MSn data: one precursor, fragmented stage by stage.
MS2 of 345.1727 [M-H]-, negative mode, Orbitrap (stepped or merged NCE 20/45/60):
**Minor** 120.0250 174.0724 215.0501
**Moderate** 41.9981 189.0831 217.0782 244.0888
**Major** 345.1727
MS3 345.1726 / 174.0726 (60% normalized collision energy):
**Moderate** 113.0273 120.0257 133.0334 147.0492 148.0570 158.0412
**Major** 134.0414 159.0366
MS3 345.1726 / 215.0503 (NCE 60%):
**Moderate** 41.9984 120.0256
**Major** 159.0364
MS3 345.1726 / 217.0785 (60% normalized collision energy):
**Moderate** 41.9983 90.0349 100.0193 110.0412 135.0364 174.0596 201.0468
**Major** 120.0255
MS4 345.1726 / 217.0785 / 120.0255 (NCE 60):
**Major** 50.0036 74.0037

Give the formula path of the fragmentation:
C18H22FN4O2-, minus C7H13N3O2 gives C11H9FN-
C18H22FN4O2-, minus C6H12N2O gives C12H10FN2O-
{"formula": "C18H23FN4O2", "smiles": "CCCc1c(NC(=O)N2CCC(O)CC2)cnn1-c1cccc(F)c1"}
